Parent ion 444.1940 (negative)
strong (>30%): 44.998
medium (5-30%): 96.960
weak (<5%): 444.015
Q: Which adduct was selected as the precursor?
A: [M+HCOO]-
Q: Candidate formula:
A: C22H26FN3O3
Q: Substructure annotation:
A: urea, benzene ring, pyridine, pyrrolidine, aryl fluoride
Q: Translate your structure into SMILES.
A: O=C(NCc1ccc(Oc2cccnc2)c(F)c1)N1CCC(C2CCOCC2)C1
Q: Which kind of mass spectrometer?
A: Orbitrap ID-X
Q: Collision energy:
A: NCE 15%
